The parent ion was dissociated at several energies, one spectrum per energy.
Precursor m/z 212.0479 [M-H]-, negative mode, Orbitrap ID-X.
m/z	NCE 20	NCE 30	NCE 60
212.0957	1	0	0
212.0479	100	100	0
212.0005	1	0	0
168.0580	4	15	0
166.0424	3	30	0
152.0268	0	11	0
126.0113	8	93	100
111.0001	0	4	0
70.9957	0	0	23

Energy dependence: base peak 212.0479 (C10H11ClNO2-) at low CE -> 126.0113 (C6H5ClN-) at high CE.
Suggest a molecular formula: C10H12ClNO2
What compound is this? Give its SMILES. CC(C)(Nc1ccc(Cl)cc1)C(=O)O
